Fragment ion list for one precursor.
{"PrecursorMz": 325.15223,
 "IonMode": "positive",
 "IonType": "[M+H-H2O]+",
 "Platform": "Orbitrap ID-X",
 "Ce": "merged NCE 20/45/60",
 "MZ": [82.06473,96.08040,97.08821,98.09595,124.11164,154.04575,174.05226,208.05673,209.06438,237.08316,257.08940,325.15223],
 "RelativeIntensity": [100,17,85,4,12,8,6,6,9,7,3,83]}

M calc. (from [M+H-H2O]+): 325.15223 + 17.0033 = 342.1555 Da
29 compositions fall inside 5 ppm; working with C17H21F3N2O2 (0.0 ppm; RDBE 7).
Peak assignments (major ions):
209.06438 C11H9F2NO+, loss of C6H11FN
124.11164 C8H14N+, loss of C9H6F3NO
97.08821 C6H11N+, loss of C11H9F3NO
96.08040 C6H10N+, loss of C11H10F3NO
82.06473 C5H8N+, loss of C12H12F3NO
Substructures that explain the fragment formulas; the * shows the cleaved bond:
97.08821 *N1CCCC(*)(C)C1
96.08040 *N1CCCC(*)(C)C1
Answer: C17H21F3N2O2, CC1(O)CCCN(C2CCN(c3ccccc3C(F)(F)F)C2=O)C1
